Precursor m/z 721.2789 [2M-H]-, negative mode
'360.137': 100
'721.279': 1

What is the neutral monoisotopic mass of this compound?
361.1438
Top-ranked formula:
C18H20FN3O4
Which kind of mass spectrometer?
Bruker timsTOF Pro 2
CE:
20 eV
Collision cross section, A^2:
255.0
